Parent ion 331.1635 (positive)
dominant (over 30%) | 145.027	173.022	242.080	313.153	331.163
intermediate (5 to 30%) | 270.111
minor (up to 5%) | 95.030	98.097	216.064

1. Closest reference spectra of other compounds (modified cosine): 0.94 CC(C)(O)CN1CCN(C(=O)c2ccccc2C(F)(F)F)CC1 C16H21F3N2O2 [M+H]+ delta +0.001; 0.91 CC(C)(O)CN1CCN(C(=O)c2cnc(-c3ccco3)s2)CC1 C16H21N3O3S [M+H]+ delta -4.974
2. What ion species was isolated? [M+H]+
3. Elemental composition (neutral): C16H21F3N2O2
4. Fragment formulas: 313.153 C16H20F3N2O+; 270.111 C14H15F3NO+; 242.080 C12H11F3NO+; 216.064 C10H9F3NO+; 173.022 C8H4F3O+; 145.027 C7H4F3+
5. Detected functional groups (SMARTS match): amide; alcohol; tertiary amine; benzene ring; piperazine; trifluoromethyl
6. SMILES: OC(C)(C)CN1CCN(C(=O)c2ccc(C(F)(F)F)cc2)CC1
7. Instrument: Bruker timsTOF Pro 2
8. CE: 20/40/60 eV combined
9. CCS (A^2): 180.8
